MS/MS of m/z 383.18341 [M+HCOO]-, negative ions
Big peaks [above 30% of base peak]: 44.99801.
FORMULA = C18H22N6O
PRECURSOR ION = C19H23N6O3-
RDBE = 11
SMILES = OC1CC(Cn2cccn2)CC1NCc1ccc(-n2ccnn2)cc1
INSTRUMENT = Orbitrap ID-X
COLLISION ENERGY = NCE 15%
